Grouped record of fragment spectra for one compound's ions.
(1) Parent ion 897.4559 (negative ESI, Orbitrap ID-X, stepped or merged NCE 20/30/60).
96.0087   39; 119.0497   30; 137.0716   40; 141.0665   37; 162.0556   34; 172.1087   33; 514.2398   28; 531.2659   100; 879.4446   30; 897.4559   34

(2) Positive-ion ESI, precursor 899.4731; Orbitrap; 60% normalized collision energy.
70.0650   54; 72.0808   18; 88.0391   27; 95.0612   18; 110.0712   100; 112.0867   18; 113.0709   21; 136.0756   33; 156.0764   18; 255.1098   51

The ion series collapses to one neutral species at 898.4632 from 897.4559 as [M-H]-; 898.4658 from 899.4731 as [M+H]+.
FORMULA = C41H62N12O11
FRAGMENTS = from the [M-H]- precursor, 879.4446 C41H59N12O10-, 96.0087 C4H2NO2-
CLASS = Amino acids, peptides, and analogues
SMILES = CCC(C)C(NC(=O)C(Cc1ccc(O)cc1)NC(=O)C(NC(=O)C(CCCN=C(N)N)NC(=O)C(N)CC(=O)O)C(C)C)C(=O)NC(Cc1cnc[nH]1)C(=O)N1CCCC1C(=O)O
NAME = Angiotensin (1-7)
